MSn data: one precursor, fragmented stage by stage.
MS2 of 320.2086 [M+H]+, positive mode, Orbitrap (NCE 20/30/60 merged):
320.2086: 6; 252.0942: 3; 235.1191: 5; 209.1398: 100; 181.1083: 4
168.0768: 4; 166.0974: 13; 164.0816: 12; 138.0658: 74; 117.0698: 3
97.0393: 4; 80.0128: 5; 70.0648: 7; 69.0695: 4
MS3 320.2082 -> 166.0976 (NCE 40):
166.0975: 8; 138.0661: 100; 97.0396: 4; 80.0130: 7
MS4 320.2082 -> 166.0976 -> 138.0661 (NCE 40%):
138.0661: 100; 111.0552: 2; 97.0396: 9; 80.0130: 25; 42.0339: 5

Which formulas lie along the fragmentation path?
C16H26N5O2+ -(C8H14N2O)-> C8H12N3O+ -(C2H4)-> C6H8N3O+
What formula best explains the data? C16H25N5O2. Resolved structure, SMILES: CCOc1ccc(N2CCN(C(=O)NC3CCCC3)CC2)nn1.
